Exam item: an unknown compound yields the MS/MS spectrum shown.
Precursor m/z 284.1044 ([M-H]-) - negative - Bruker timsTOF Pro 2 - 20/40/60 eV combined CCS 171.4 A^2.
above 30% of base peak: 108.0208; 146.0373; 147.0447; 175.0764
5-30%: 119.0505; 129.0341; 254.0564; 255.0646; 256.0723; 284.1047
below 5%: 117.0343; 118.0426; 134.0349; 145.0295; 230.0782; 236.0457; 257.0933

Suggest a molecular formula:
C15H15N3O3
Functional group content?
amide; benzene ring; pyrazole
Predicted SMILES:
O1CC(C(=O)Nc2cn[nH]c2)=Cc2cccc(OCC)c21
Library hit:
8-ethoxy-N-(1H-pyrazol-4-yl)-2H-chromene-3-carboxamide
